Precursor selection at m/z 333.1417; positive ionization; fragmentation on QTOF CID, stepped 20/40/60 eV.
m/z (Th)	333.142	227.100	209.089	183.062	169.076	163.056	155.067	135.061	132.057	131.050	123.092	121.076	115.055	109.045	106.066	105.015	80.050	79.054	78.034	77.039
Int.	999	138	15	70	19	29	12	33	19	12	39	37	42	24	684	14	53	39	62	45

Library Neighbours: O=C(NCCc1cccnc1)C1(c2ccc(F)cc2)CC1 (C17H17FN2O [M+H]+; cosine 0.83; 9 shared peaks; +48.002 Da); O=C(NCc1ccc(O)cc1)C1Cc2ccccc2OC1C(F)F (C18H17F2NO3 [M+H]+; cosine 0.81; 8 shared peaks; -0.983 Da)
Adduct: [M+H]+
Candidate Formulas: C13H16N8O3 (-0.3 ppm), C19H22FO2P (+0.8 ppm), C18H18F2N2O2 (+2.4 ppm), C18H21FN2OS (-4.3 ppm), C13H21FN4O3S (+7.8 ppm); 62 CHNOPSFCl formulas within 10 ppm
Formula: C18H18F2N2O2
Fragments: 227.100 C11H13F2N2O+, 183.062 C10H9F2O+, 115.055 C9H7+, 106.066 C7H8N+, 80.050 C5H6N+, 79.054 C6H7+, 78.034 C5H4N+, 77.039 C6H5+
Diagnostic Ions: 77.039 = phenyl
Smiles: CC(NC(=O)C1Cc2ccccc2OC1C(F)F)c1cccnc1
